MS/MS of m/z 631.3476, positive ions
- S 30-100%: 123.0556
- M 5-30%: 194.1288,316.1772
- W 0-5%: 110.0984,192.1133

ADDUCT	[2M+H]+
FORMULA	C16H21N5O2
FRAGMENTS	316.1772 C16H22N5O2+; 194.1288 C10H16N3O+; 123.0556 C6H7N2O+
RDBE	9
SMILES	c1(C)[nH]nc(C(=O)N2CC3CCCC3(c3nc(C)no3)C2)c1C
INSTRUMENT	Bruker timsTOF Pro 2
COLLISION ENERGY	60 eV
CCS	248.0
